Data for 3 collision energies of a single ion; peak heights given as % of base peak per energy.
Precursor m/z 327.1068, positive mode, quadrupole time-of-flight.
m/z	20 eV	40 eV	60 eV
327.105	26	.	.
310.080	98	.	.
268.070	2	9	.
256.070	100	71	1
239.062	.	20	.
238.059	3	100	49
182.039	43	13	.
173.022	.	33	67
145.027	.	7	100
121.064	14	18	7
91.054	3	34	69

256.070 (C11H9F3N3O+) is most intense at low collision energy but is overtaken by 145.027 (C7H4F3+) at high collision energy.
Precursor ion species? [M+H]+
Neutral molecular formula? C14H13F3N4O2
2D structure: NC(=O)CCn1ccc(NC(=O)c2ccc(C(F)(F)F)cc2)n1
